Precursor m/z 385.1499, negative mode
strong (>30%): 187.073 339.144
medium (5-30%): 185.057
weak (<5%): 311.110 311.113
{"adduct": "[M+HCOO]-", "candidate_formulas": "C16H19F3N4O (+1.8 ppm), C15H24ClF3N2O (-3.6 ppm), C14H25FO8 (-4.8 ppm); 49 CHNOPSFCl formulas within 10 ppm", "formula": "C16H19F3N4O", "fragments": "339.144 C16H18F3N4O-; 187.073 C10H10F3-; 185.057 C10H8F3-", "smiles": "CCn1cnnc1CNC(=O)C(C)(C)c1cccc(C(F)(F)F)c1", "instrument": "Bruker timsTOF Pro 2", "collision_energy": "stepped 20/40/60 eV", "ccs": "183.3"}
